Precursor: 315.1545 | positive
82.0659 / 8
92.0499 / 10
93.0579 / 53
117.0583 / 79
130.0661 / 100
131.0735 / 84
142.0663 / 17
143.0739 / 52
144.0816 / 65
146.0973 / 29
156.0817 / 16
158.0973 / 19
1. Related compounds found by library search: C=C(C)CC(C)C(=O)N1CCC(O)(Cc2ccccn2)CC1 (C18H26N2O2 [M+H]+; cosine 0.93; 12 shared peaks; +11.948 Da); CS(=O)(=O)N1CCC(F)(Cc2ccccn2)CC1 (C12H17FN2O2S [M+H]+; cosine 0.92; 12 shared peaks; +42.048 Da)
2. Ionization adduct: [M+H]+
3. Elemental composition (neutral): C15H23FN2O2S
4. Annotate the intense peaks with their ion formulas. 131.0735 C9H9N+, 92.0499 C6H6N+, 82.0659 C5H8N+
5. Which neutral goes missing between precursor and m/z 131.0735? C6H15FNO2S
6. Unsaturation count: 5
7. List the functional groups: sulfonamide, pyridine, piperidine
8. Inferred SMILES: CC(C)CS(=O)(=O)N1CCC(F)(Cc2ccccn2)CC1
9. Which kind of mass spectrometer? Bruker timsTOF Pro 2
10. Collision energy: 60 eV
